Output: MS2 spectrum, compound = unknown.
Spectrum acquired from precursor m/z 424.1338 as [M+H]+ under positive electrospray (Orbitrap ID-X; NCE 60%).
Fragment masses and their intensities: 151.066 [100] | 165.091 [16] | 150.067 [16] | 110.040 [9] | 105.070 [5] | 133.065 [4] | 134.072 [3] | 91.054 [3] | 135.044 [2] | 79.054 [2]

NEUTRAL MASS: 423.1264
FRAGMENTS: 165.091 C10H13O2+; 151.066 C8H8FN2+; 110.040 C6H5FN+
FORMULA: C19H22FN3O5S
RDBE: 10
SMILES: COc1ccc(CCNC(=O)CN2c3cc(F)ccc3N(C)S2(=O)=O)cc1OC
